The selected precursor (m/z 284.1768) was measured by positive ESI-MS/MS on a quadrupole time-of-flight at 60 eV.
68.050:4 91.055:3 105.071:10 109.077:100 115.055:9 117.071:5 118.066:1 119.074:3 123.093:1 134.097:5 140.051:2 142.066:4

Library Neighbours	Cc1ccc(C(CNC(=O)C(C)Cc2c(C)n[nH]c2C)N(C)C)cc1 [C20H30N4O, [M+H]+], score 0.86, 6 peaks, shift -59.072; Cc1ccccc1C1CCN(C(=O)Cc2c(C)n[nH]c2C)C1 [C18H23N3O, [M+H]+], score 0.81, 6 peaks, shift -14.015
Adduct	[M+H]+
Formula	C17H21N3O
Diagnostic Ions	91.055 = benzyl/tropylium
Smiles	Cc1n[nH]c(C)c1CCC(=O)N1CCc2ccccc2C1
